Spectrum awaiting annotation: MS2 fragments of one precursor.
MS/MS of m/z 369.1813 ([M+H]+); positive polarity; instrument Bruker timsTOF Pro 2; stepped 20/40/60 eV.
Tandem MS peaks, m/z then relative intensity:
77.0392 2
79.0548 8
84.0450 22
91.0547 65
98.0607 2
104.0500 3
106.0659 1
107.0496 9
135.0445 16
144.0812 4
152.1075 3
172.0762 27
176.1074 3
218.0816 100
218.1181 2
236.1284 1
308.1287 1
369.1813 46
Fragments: 218.0816 C12H12NO3+; 172.0762 C11H10NO+; 91.0547 C7H7+
Formula: C21H24N2O4
Groups: carboxylic acid, amide, tertiary amine, benzene ring, morpholine
Smiles: O=C(CC1CN(Cc2ccccc2)CCO1)NC(C(=O)O)c1ccccc1
Name: (2S)-2-[2-(4-benzylmorpholin-2-yl)acetamido]-2-phenylacetic acid
